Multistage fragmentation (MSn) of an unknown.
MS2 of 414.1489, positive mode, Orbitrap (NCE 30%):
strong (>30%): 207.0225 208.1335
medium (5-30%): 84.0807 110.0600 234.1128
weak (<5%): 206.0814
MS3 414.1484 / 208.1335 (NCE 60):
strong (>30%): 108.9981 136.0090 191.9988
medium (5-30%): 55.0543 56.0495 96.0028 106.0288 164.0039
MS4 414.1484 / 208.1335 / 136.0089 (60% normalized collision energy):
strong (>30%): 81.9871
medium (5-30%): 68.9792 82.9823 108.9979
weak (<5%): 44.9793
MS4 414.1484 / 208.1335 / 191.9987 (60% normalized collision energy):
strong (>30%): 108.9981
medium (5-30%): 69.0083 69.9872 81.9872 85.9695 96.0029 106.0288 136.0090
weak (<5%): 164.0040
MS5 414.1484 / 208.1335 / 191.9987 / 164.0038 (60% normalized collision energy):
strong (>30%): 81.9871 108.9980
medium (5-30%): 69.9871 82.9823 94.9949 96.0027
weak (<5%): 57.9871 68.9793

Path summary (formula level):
C21H24N3O4S+, minus C9H6N2O2S gives C12H18NO2+
Question: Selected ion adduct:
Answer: [M+H]+
Question: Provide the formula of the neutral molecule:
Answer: C21H23N3O4S
Question: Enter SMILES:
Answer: COc1ccc(OC2CCN(C(=O)Nc3nc4c(OC)cccc4s3)CC2)cc1
